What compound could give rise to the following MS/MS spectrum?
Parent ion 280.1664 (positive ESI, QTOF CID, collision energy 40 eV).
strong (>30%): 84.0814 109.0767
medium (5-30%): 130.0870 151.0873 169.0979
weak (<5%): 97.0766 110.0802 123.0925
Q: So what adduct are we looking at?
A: [M+H]+
Q: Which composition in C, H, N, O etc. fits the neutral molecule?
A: C14H21N3O3
Q: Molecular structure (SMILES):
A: Cc1nn(C)cc1CCC(=O)N1CCCCC1C(=O)O
